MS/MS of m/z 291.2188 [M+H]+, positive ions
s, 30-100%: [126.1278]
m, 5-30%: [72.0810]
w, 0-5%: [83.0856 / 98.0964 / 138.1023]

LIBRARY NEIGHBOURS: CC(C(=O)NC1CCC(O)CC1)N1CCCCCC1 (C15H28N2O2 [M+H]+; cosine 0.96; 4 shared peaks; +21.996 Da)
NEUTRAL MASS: 290.2107
FORMULA: C16H26N4O
FRAGMENTS: 126.1278 C8H16N+; 83.0856 C6H11+; 72.0810 C4H10N+
RDBE: 6
SMILES: Cc1c(C2CC2)n[nH]c1NC(=O)C(C)N1CCCCCC1
INSTRUMENT: Bruker timsTOF Pro 2
COLLISION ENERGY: 60 eV
CCS: 173.4
